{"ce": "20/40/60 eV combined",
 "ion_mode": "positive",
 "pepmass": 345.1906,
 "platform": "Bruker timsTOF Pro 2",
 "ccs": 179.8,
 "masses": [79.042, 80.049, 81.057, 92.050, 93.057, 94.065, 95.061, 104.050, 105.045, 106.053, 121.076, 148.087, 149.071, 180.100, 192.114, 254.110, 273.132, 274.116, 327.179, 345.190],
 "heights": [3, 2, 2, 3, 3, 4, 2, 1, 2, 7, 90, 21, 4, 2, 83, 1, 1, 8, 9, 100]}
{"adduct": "[M+H]+", "formula": "C16H23F3N4O", "smiles": "CN(C)c1ccnc(C(=O)N2CCN(CC(F)(F)F)CC2(C)C)c1"}
